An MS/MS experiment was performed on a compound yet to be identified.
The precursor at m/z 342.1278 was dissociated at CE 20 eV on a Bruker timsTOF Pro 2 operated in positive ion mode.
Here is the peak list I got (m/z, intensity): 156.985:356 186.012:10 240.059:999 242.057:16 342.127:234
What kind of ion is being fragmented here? [M+H]+
Parent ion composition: C17H22ClFNO3+
What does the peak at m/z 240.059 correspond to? C12H12ClFNO+
What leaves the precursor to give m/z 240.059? C5H10O2
Proposed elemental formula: C17H21ClFNO3
Detected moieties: amide, benzene ring, piperidine, aryl fluoride, aryl chloride
Structure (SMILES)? O=C(c1c(F)cccc1Cl)N1CCC(OCC2CCCO2)CC1
What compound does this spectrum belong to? 1-(2-chloro-6-fluorobenzoyl)-4-[(oxolan-2-yl)methoxy]piperidine
